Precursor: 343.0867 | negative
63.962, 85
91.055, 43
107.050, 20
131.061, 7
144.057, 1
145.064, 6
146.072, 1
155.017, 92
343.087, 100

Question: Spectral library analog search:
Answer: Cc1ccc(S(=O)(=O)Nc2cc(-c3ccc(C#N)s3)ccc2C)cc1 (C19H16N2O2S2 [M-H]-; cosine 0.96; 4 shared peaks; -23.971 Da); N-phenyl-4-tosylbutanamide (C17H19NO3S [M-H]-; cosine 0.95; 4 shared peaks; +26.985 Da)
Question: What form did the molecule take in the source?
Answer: [M-H]-
Question: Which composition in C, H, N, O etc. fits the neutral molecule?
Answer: C16H16N4O3S
Question: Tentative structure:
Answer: Cc1ccc(S(=O)(=O)Nc2cccc(-n3cn[nH]c3=O)c2C)cc1
Question: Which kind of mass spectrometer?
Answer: Orbitrap ID-X, MSn scans merged into one pseudo-MS2
Question: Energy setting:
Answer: stepped or merged NCE 20/40/45/60
